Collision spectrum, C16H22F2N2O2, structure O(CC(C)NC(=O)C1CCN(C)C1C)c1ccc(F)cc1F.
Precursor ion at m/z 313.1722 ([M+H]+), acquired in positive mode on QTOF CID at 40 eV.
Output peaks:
126.0922 100 C7H12NO+
129.0156 98 C6H3F2O+
98.0971 70 C6H12N+
171.0622 62 C9H9F2O+
143.0310 44 C7H5F2O+
188.0892 25 C9H12F2NO+
112.0759 19 C6H10NO+
282.1302 16 C15H18F2NO2+
96.0813 14 C6H10N+
101.0205 12 C5H3F2+
214.1048 9 C11H14F2NO+
313.1738 9 C16H23F2N2O2+
141.1154 7 C8H15NO+
69.0343 7 C4H5O+
125.1079 7 C7H13N2+
Ion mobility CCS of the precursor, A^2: 175.4
